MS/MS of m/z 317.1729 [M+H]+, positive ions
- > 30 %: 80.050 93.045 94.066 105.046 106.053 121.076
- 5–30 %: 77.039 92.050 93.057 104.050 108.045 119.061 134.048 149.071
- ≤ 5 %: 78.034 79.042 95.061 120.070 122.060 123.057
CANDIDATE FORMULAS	C12H21FN6O3 (-0.9 ppm), C15H20N6O2 (+2.7 ppm), C9H22F2N6O4 (-4.5 ppm), C17H26F2OS (-5.1 ppm), C17H29ClOS (+9.0 ppm); 33 CHNOPSFCl formulas within 10 ppm
FORMULA	C15H20N6O2
FRAGMENTS	121.076 C7H9N2+; 106.053 C6H6N2+; 105.046 C6H5N2+; 94.066 C6H8N+; 80.050 C5H6N+
GROUPS	amide; piperidine; pyrazole
SMILES	Cn1cc(C(=O)N2CCCC(c3nc(=O)[nH][nH]3)C2)c(C2CC2)n1
INSTRUMENT	Bruker timsTOF Pro 2
COLLISION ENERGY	60 eV
